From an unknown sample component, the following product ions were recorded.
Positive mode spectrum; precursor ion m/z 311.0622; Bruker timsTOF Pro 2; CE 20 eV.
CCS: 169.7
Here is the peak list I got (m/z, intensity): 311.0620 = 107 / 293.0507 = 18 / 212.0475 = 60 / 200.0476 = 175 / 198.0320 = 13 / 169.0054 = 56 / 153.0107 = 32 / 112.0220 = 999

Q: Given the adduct [M+H]+, what is the neutral mass? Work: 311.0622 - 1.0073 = 310.0549 Da.
84 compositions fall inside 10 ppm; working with C14H15ClN2O2S (+2.1 ppm; RDBE 8).
My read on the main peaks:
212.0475 C10H11ClNO2+, loss of C4H5NS
200.0476 C9H11ClNO2+, loss of C5H5NS
169.0054 C8H6ClO2+, loss of C6H10N2S
153.0107 C8H6ClO+, loss of C6H10N2OS
112.0220 C5H6NS+, loss of C9H10ClNO2
Fragment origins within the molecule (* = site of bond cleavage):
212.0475 *CN(C)Cc1cccc(C(=O)O)c1Cl
200.0476 *N(C)Cc1cccc(C(=O)O)c1Cl
169.0054 *Cc1cccc(C(=O)O)c1Cl
153.0107 *Cc1cccc(C(*)=O)c1Cl
Final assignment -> 2-chloro-3-({methyl[(2-methyl-1,3-thiazol-5-yl)methyl]amino}methyl)benzoic acid, C14H15ClN2O2S, Cc1ncc(CN(C)Cc2cccc(C(=O)O)c2Cl)s1
